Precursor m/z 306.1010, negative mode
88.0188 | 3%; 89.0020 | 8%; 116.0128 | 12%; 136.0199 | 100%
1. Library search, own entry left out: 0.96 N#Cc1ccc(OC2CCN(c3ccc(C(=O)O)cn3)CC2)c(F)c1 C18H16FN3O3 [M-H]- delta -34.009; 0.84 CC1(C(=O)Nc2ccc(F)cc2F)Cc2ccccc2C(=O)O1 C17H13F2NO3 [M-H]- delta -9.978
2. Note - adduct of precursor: [M+HCOO]-
3. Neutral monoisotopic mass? 261.1026
4. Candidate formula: C12H12FN5O
5. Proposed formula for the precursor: C13H13FN5O3-
6. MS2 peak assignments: 136.0199 C7H3FNO-; 116.0128 C7H2NO-; 89.0020 C6HO-; 88.0188 C6H2N-
7. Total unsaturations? 9
8. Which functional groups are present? nitrile, benzene ring, aryl fluoride
9. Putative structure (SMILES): CCCn1nnnc1COc1ccc(C#N)c(F)c1
10. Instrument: Bruker timsTOF Pro 2
11. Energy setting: 60 eV
12. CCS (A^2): 167.0
